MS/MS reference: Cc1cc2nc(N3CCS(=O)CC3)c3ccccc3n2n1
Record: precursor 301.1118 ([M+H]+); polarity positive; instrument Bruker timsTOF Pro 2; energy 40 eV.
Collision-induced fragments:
strong (>30%): 184.0867 198.1034 211.0985 223.0985 225.1141
medium (5-30%): 102.0376 143.0609 157.0768 171.0925 183.0793 200.0824 251.1297
CCS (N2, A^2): 167.4
